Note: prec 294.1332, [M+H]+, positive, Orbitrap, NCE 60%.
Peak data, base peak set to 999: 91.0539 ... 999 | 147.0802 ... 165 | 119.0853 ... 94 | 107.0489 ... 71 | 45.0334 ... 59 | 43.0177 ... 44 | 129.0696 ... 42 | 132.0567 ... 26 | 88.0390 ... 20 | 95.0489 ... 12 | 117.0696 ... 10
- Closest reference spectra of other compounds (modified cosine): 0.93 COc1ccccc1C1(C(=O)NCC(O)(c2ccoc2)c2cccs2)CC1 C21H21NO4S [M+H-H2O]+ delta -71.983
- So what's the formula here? C15H19NO5
- Annotate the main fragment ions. 147.0802 C10H11O+, 119.0853 C9H11+, 107.0489 C7H7O+, 91.0539 C7H7+, 45.0334 C2H5O+
- What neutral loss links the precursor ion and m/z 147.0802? C5H9NO4
- Which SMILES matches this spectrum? COC(=O)COCC(=O)NC1CC(C)Oc2ccccc21
